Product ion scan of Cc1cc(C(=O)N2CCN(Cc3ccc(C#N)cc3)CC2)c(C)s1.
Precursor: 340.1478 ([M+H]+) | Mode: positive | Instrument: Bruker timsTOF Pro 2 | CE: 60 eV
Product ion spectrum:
mass=65.0387, height=4 = C5H5+; mass=67.0545, height=18 = C5H7+; mass=70.9949, height=9; mass=77.0386, height=27 = C6H5+; mass=78.0460, height=17 = C6H6+; mass=82.9949, height=2; mass=85.0109, height=5; mass=109.0111, height=2 = C6H5S+; mass=111.0269, height=67 = C6H7S+; mass=139.0218, height=100 = C7H7OS+
CCS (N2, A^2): 191.7
